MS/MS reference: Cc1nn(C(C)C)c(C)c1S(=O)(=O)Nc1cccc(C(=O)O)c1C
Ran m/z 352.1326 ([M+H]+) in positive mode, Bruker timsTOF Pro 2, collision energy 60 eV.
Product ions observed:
mz,intensity,formula
77.0390,383,C6H5+
94.0658,485,C6H8N+
95.0617,433,C5H7N2+
96.0688,999,C5H8N2+
104.0501,385,C7H6N+
105.0578,529,C7H7N+
106.0658,466,C7H8N+
123.0922,178,C7H11N2+
Ion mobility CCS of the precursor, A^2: 175.8
